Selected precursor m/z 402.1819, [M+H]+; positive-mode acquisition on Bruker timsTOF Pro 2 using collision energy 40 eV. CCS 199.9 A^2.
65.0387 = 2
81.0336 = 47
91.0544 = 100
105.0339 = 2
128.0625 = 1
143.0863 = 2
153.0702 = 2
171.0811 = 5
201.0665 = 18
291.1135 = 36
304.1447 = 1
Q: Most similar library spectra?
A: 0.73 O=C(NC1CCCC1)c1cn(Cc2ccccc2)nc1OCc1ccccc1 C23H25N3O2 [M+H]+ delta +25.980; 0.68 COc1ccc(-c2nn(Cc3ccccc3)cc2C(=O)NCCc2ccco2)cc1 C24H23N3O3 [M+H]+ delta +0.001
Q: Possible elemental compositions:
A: C24H23N3O3 (+1.7 ppm), C16H33ClFN3OS2 (+2.2 ppm), C11H25ClF5N7O (+4.2 ppm), C12H20F5N9O (+8.8 ppm), C14H26F3N5O3S (+9.4 ppm); 101 CHNOPSFCl formulas within 10 ppm
Q: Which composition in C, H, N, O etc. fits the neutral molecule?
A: C24H23N3O3
Q: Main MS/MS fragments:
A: 291.1135 C18H15N2O2+; 201.0665 C11H9N2O2+; 91.0544 C7H7+; 81.0336 C5H5O+
Q: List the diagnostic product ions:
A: 91.0544 = benzyl/tropylium
Q: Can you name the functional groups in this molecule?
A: amide, methoxy, benzene ring, furan, pyrazole
Q: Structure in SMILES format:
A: c1cccc(Cn2cc(C(=O)N(C)Cc3ccco3)c(-c3ccc(OC)cc3)n2)c1
